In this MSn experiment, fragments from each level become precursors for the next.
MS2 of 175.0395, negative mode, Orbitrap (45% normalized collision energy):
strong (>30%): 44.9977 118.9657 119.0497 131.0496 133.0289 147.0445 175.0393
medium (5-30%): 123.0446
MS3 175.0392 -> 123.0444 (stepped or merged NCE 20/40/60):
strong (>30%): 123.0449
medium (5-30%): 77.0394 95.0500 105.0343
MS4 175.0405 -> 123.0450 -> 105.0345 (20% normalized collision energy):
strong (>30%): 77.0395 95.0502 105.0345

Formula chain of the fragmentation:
C10H7O3- -(C3O)-> C7H7O2- -(H2O)-> C7H5O-
The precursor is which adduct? [M-H]-. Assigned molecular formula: C10H8O3. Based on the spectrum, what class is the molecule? Coumarins and derivatives / Hydroxycoumarins. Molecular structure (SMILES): Cc1cc(=O)oc2cc(O)ccc12. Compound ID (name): 4-methylumbelliferone.
